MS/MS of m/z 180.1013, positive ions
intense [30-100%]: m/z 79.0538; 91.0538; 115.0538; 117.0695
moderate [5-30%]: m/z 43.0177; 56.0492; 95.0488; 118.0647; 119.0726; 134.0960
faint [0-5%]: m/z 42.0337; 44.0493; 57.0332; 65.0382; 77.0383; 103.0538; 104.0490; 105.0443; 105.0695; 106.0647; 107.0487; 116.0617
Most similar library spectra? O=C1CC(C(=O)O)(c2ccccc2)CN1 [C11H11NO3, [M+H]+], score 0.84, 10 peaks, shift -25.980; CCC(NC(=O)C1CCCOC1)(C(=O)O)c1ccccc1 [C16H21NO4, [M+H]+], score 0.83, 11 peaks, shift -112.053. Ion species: [M+H]+. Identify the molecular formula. C10H13NO2. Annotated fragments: 134.0960 C9H12N+, 119.0726 C8H9N+, 117.0695 C9H9+, 115.0538 C9H7+, 91.0538 C7H7+, 79.0538 C6H7+, 56.0492 C3H6N+, 43.0177 C2H3O+. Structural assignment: CC(c1ccccc1)C(N)C(=O)O. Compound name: 2-amino-3-phenylbutanoic acid. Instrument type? Orbitrap ID-X. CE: 60% (normalized).
